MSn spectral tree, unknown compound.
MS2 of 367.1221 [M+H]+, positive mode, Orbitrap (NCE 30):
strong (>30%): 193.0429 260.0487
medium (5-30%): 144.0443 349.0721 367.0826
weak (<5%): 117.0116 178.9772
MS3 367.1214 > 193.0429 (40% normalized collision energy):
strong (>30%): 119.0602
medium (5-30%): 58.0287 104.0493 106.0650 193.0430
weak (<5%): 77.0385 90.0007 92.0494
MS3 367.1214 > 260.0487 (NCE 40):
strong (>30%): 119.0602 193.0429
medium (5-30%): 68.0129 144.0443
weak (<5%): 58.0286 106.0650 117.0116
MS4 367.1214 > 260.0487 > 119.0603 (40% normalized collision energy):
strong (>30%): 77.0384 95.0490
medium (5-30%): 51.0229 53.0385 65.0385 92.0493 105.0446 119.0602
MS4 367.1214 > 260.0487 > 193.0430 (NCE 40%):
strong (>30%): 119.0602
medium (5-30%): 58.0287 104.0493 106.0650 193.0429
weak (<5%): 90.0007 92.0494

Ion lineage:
C19H19N4O2S+ -(C7H9N)-> C12H10N3O2S+
1. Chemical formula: C19H18N4O2S
2. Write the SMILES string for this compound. Cc1ccc(NC(=O)CSc2nc(=O)cc(N)n2-c2ccccc2)cc1
